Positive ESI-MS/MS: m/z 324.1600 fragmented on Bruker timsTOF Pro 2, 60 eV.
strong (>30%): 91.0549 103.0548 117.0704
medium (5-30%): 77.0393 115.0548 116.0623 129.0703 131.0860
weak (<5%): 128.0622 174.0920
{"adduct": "[M+H]+", "neutral_mass": "323.1521", "fragments": "131.0860 C10H11+; 129.0703 C10H9+; 117.0704 C9H9+; 116.0623 C9H8+; 115.0548 C9H7+; 103.0548 C8H7+; 91.0549 C7H7+; 77.0393 C6H5+", "formula": "C20H21NO3", "smiles": "O=C(N1CCOc2ccc(O)cc2C1)C1(c2ccccc2)CCC1"}
